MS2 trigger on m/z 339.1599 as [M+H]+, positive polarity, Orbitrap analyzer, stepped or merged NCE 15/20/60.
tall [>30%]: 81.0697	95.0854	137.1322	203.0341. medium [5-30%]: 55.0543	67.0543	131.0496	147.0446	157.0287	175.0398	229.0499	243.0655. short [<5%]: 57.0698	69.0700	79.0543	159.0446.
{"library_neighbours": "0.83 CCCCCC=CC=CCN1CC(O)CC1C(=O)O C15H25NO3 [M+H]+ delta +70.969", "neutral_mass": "338.1518", "candidate_formulas": "C21H22O4 (+2.4 ppm), C19H24F2OS (+3.0 ppm), C11H20F6N4O (-4.5 ppm); 26 CHNOPSFCl formulas within 5 ppm", "formula": "C21H22O4", "diagnostic_ions": "69.0700 = prenyl cation, 57.0698 = butyl cation", "name": "8-geranyloxypsoralen", "smiles": "CC(C)=CCCC(C)=CCOc1c2occc2cc2ccc(=O)oc12", "reported_from": "Glehnia littoralis, Tetradium daniellii and others"}
